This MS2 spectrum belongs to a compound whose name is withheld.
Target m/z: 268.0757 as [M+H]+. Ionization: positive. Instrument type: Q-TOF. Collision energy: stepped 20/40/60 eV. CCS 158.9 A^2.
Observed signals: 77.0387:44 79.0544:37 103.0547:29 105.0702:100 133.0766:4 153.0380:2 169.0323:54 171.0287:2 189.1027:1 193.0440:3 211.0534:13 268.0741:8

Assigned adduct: [M+H]+. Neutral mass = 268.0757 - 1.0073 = 267.0684 Da.
Accurate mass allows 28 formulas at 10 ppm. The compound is C11H13N3O3S (+2.5 ppm, 7 rings plus double bonds).
Fragment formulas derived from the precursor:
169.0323 C8H9O2S+, loss of C3H5N3O
105.0702 C8H9+, loss of C3H5N3O3S
103.0547 C8H7+, loss of C3H7N3O3S
79.0544 C6H7+, loss of C5H7N3O3S
77.0387 C6H5+, loss of C5H9N3O3S; phenyl
These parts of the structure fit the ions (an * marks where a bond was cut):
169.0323 *S(=O)(=O)c1cccc(CC)c1
105.0702 *c1cccc(CC)c1
103.0547 *c1cccc(CC)c1
79.0544 *c1cccc(*)c1
Structure: CCc1cccc(S(=O)(=O)Nc2nonc2C)c1 (C11H13N3O3S).
